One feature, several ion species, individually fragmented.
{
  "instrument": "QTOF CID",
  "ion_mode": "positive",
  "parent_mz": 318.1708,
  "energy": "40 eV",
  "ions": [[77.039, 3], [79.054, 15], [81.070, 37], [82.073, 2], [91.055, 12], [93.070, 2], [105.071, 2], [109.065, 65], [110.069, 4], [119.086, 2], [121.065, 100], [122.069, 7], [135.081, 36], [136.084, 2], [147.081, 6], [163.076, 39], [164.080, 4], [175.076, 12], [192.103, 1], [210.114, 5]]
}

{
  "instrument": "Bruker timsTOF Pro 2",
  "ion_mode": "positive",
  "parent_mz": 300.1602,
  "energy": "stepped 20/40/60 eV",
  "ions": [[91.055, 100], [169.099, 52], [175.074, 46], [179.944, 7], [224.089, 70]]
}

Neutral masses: 317.1635 from 318.1708 as [M+H]+; 317.1635 from 300.1602 as [M+H-H2O]+.
{"formula": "C18H23NO4", "fragments": "from the [M+H-H2O]+ precursor, 175.074 C11H11O2+; 91.055 C7H7+", "name": "3-({bicyclo[3.1.0]hexan-6-yl}formamido)-2-[(2-methoxyphenyl)methyl]propanoic acid", "smiles": "COc1ccccc1CC(CNC(=O)C1C2CCCC21)C(=O)O"}
